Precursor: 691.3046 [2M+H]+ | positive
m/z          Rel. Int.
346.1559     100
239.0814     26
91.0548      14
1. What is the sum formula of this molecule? C21H19N3O2
2. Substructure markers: 91.0548 = benzyl/tropylium
3. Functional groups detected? amide; benzene ring; pyridine
4. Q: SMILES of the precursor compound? N(Cc1ccccc1)C(=O)c1cccc(NC(=O)Cc2cccnc2)c1
5. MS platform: Bruker timsTOF Pro 2
6. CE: 20/40/60 eV combined
7. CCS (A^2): 265.1
